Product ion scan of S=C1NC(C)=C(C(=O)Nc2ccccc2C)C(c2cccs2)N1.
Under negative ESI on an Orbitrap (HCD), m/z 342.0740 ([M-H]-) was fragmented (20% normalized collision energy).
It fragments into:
major (> 30 %)	308.0853 / 175.0326 / 57.9751
moderate (5–30 %)	342.0730 / 283.0900 / 258.0695 / 209.0202
minor (≤ 5 %)	234.9995 / 134.0063
